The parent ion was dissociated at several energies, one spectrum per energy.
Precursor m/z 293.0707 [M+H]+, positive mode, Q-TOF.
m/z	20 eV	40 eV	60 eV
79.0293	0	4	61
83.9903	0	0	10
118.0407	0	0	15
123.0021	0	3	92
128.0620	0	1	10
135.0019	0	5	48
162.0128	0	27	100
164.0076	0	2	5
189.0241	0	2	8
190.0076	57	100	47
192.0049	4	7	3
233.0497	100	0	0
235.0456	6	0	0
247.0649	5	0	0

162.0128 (C7H4N3S+) becomes the base peak at high energy, while 233.0497 (C10H9N4OS+) holds that role at low energy.
Write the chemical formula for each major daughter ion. 233.0497 C10H9N4OS+, 190.0076 C8H4N3OS+, 162.0128 C7H4N3S+, 135.0019 C6H3N2S+, 123.0021 C5H3N2S+, 79.0293 C4H3N2+. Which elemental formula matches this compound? C12H12N4O3S. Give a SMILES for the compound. COC(=O)C(C)NC(=O)c1csc(-c2cnccn2)n1.
